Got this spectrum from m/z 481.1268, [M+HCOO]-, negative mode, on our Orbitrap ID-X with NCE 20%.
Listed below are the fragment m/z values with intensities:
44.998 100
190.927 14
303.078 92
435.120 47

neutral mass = 436.1289
precursor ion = C23H26ClO9-
fragments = 435.120 C22H24ClO7-, 303.078 C17H16ClO3-
neutral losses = CH2O2 (formic acid from the adduct) to 435.120
formula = C22H25ClO7
rdbe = 10
class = Benzene and substituted derivatives / Diphenylmethanes
groups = alcohol; benzene ring; aryl chloride
smiles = CCOc1ccc(Cc2cc(C34OCC(CO)(O3)C(O)C(O)C4O)ccc2Cl)cc1
name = Ertugliflozin
